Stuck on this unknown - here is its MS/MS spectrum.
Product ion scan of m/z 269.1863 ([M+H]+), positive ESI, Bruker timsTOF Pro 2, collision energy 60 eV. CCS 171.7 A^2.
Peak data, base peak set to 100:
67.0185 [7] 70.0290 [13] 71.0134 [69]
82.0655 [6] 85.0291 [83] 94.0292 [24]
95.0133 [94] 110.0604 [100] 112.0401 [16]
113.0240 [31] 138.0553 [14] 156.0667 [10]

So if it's [M+H]+, the molecule itself is 269.1863 - 1.0073 = 268.1790 Da.
Searched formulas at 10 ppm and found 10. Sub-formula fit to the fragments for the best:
C14H24N2O3 +1.2 ppm, 100%
C12H26F2N2S +2.0 ppm, 9%
C9H25ClN6O +4.4 ppm, 35%
C12H21FN6 -8.0 ppm, 28%
Second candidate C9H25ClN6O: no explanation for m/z 85.0291. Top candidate C14H24N2O3: C4H5O2+.
Scoring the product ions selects C14H24N2O3 (mass error +1.2 ppm, RDBE 4).
Fragment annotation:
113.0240 C5H5O3+, loss of C9H20N2
112.0401 C5H6NO2+, loss of C9H19NO
110.0604 C6H8NO+, loss of C8H17NO2
95.0133 C5H3O2+, loss of C9H22N2O
94.0292 C5H4NO+, loss of C9H21NO2
85.0291 C4H5O2+, loss of C10H20N2O
71.0134 C3H3O2+, loss of C11H22N2O
Interpreted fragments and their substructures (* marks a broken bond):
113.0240 *C(=O)C1CC1C(=O)O
112.0401 *NC(=O)C1CC1C(*)=O
110.0604 *CCNC(=O)C1CC1*
95.0133 *C(=O)C1CC1C(*)=O
Answer: C14H24N2O3, O=C(O)C1CC1C(=O)NCCNC1CCCCCC1
